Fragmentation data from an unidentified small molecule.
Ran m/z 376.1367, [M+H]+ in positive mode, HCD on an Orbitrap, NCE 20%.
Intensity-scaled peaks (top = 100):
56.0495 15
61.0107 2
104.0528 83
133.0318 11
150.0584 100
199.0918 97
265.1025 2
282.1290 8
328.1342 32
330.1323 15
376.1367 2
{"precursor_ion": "C20H23FNO3S+", "formula": "C20H22FNO3S", "groups": "carboxylic acid, amide, thioether, benzene ring, aryl fluoride", "smiles": "CSCCC(NC(=O)C(C)c1ccc(-c2ccccc2)c(F)c1)C(=O)O"}
